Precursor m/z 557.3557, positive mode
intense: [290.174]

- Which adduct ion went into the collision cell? [2M+Na]+
- Chemical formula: C15H25NO3
- What's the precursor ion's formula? C30H50N2NaO6+
- Identify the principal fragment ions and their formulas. 290.174 C15H25NNaO3+
- Instrument: Bruker timsTOF Pro 2
- Energy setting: stepped 20/40/60 eV
- CCS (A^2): 237.1
